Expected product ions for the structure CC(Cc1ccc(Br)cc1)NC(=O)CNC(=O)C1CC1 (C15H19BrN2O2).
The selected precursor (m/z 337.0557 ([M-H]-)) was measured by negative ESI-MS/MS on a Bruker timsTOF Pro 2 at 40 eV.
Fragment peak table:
78.9186 | 1.00;
84.0439 | 0.05;
123.0562 | 0.08;
124.0392 | 0.05;
141.0674 | 0.20;
150.0573 | 0.02
